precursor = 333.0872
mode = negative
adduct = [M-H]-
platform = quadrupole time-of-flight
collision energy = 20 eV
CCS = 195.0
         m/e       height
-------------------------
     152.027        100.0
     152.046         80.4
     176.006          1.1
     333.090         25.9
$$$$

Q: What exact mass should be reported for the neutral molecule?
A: 334.0945
Q: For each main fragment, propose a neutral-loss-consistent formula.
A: 152.027 C8H7ClN-
Q: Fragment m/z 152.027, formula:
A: C8H7ClN-
Q: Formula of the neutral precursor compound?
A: C14H15ClN6O2
Q: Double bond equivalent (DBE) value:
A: 10
Q: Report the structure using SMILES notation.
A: c12cc(Cl)ccc1CCN2C(=O)C(C)NC(=O)Cn1cnnn1
Q: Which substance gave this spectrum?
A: N-[(2R)-1-(6-chloro-2,3-dihydro-1H-indol-1-yl)-1-oxopropan-2-yl]-2-(1H-1,2,3,4-tetrazol-1-yl)acetamide
